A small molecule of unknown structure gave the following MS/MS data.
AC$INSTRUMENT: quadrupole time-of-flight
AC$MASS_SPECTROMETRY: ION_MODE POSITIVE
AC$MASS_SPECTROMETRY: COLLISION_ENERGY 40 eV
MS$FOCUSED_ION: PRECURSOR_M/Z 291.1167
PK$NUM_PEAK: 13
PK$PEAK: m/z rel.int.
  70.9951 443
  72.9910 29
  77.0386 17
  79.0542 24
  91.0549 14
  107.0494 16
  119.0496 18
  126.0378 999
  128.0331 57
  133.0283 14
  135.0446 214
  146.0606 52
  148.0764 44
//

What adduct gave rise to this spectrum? [M+H]+. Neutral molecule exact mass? 290.1089. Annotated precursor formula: C15H19N2O2S+. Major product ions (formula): 148.0764 C9H10NO+; 146.0606 C9H8NO+; 135.0446 C8H7O2+; 126.0378 C6H8NS+. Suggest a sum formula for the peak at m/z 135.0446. C8H7O2+. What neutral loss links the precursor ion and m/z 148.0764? C6H9NOS. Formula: C15H18N2O2S. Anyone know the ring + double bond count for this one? 8. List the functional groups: carboxylic acid; tertiary amine; benzene ring; thiazole. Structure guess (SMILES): CCc1nc(CN(C)Cc2ccccc2C(=O)O)cs1. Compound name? 2-({[(2-ethyl-1,3-thiazol-4-yl)methyl](methyl)amino}methyl)benzoic acid.
